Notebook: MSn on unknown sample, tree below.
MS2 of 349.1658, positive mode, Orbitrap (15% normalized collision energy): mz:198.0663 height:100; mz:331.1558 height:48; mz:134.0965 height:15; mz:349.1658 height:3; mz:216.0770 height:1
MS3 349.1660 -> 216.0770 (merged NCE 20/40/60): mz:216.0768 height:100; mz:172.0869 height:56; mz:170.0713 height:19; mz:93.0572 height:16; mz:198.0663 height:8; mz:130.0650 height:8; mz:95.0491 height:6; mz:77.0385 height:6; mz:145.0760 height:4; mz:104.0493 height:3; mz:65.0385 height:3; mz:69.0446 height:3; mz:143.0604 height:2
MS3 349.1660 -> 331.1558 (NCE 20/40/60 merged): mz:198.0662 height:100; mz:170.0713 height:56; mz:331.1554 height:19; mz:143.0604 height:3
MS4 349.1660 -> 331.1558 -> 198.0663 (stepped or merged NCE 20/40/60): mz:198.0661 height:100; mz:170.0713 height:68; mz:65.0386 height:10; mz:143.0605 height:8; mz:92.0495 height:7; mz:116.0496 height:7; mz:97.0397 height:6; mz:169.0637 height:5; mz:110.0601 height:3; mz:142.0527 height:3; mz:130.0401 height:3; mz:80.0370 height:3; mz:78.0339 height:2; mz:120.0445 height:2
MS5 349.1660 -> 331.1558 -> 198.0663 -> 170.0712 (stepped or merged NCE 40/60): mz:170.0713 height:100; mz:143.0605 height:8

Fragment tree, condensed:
C20H21N4O2+ -(H2O)-> C20H19N4O+ -(C9H11N)-> C11H8N3O+ -(CO)-> C10H8N3+
ADDUCT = [M+H]+
FORMULA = C20H20N4O2
SMILES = c1cc(Nc2ncccn2)ccc1C(=O)NC(C)C(O)c1ccccc1
